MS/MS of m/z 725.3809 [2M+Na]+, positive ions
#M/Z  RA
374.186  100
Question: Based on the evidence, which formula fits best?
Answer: C21H25N3O2
Question: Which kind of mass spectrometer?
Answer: Bruker timsTOF Pro 2
Question: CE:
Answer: 20 eV
Question: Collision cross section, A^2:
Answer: 271.7
